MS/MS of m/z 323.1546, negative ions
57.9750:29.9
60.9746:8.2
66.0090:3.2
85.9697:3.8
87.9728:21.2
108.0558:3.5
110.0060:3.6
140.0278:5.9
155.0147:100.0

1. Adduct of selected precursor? [M-H]-
2. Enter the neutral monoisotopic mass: 324.1620
3. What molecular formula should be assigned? C15H24N4O2S
4. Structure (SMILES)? CC1CCCC(NC(=O)C[S+]([O-])c2n[nH]c(C3CC3)n2)C1C
5. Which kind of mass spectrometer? Orbitrap ID-X
6. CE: 60% (normalized)
